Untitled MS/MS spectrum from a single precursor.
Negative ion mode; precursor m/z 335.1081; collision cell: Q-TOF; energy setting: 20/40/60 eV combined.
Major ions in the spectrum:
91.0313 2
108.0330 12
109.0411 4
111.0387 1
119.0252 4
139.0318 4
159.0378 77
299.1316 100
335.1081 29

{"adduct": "[M+Cl]-", "formula": "C13H18F2N4O2", "rdbe": "6", "smiles": "CC1(C)NCCC1NC(=O)Nc1ccc(OC(F)F)nc1"}
